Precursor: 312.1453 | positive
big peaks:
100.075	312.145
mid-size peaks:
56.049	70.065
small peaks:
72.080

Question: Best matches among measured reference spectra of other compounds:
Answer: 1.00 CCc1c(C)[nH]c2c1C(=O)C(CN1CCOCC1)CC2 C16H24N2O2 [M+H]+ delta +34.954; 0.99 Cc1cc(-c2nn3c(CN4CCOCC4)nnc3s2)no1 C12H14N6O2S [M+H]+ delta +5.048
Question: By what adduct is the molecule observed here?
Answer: [M+H]+
Question: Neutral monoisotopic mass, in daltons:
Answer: 311.1382
Question: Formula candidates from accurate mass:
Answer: C16H17N5O2 (-0.6 ppm), C8H19ClFN9O (-1.6 ppm), C13H26FNO2S2 (-2.8 ppm), C13H23F2NO3S (+4.3 ppm); 14 CHNOPSFCl formulas within 5 ppm
Question: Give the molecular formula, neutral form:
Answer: C16H17N5O2
Question: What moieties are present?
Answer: amide, tertiary amine, nitrile, benzene ring, morpholine, pyrazole
Question: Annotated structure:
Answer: N#Cc1cnn(-c2ccccc2)c1NC(=O)CN1CCOCC1
Question: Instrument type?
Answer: Orbitrap ID-X
Question: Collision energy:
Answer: NCE 20/30/60 merged
